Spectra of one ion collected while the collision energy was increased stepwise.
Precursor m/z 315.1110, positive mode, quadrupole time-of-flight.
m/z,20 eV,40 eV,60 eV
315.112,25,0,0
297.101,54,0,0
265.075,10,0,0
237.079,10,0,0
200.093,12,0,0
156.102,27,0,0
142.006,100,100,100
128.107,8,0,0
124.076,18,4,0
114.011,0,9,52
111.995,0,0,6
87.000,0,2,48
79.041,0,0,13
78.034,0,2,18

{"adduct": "[M+H]+", "formula": "C14H19ClN2O4", "smiles": "O=C(c1cc(Cl)cn1C)N1CCCC(COC)(C(=O)O)C1"}
